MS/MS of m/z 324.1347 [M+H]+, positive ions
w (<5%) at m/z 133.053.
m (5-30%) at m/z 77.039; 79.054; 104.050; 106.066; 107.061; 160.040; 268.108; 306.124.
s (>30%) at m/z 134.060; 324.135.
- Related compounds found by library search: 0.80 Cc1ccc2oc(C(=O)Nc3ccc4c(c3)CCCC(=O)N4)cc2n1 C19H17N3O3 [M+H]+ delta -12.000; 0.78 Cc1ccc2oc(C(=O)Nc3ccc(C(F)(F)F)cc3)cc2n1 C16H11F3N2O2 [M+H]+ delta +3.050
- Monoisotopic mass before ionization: 323.1270
- Possible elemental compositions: C18H17N3O3 (+1.3 ppm), C13H17F4N3O2 (+5.4 ppm), C13H23FNO5P (-7.3 ppm); 43 CHNOPSFCl formulas within 10 ppm
- Assigned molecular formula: C18H17N3O3
- Resolved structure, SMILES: CCC(=O)Nc1ccc(NC(=O)c2cc3nc(C)ccc3o2)cc1
- Best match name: 5-methyl-N-(4-propanamidophenyl)furo[3,2-b]pyridine-2-carboxamide
- Which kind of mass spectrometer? Bruker timsTOF Pro 2
- CE: stepped 20/40/60 eV
- Collision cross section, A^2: 190.0
